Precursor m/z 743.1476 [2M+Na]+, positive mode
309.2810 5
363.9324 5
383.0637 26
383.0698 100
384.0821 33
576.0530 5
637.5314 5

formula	C17H14ClFN4O2
instrument	Bruker timsTOF Pro 2
collision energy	40 eV
ccs	263.0
